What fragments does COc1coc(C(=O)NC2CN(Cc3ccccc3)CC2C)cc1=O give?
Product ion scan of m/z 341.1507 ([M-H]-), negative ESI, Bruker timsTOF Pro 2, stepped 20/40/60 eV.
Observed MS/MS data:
mz,intensity,formula
82.006,337,C4H2O2-
110.001,676,C5H2O3-
125.024,999,C6H5O3-
341.151,287,C19H21N2O4-
